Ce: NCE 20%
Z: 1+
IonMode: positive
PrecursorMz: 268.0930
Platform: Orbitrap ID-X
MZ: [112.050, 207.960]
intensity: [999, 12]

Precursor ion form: [M+H]+
Determine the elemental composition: C11H13N3O5
Composition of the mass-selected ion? C11H14N3O5+
Assign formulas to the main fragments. 112.050 C4H6N3O+
Superclass/class: Nucleosides, nucleotides, and analogues / Pyrimidine nucleosides
In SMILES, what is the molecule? C#CC1(O)C(CO)OC(n2ccc(N)nc2=O)C1O
Name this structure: ethynylcytidine
